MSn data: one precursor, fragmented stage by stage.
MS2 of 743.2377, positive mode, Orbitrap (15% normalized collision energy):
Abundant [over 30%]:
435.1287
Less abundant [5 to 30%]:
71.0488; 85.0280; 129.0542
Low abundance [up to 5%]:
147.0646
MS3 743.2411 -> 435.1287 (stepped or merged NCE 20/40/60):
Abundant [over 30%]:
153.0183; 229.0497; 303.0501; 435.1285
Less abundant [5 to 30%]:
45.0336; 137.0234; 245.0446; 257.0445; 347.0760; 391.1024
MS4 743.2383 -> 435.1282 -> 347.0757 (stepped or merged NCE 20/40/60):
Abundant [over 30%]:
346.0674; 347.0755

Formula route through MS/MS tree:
C33H43O19+ -(C12H20O9)-> C21H23O10+ -(C4H8O2)-> C17H15O8+
Which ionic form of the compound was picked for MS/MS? [M+H]+. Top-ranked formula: C33H42O19. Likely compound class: Flavonoids / Flavonoid glycosides. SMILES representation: CC1OC(OCC2OC(Oc3c(-c4ccc(OCCO)c(OCCO)c4)oc4cc(OCCO)cc(O)c4c3=O)C(O)C(O)C2O)C(O)C(O)C1O. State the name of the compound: Troxerutin.
